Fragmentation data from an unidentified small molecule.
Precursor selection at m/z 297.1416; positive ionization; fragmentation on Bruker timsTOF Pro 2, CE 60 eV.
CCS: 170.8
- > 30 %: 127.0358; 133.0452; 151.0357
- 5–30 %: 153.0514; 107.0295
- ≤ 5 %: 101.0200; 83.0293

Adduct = [M+H]+
Formula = C15H18F2N2O2
Smiles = NC(=O)C1(O)CCCN(CC=Cc2ccc(F)cc2F)C1
Name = 1-[3-(2,4-difluorophenyl)prop-2-en-1-yl]-3-hydroxypiperidine-3-carboxamide
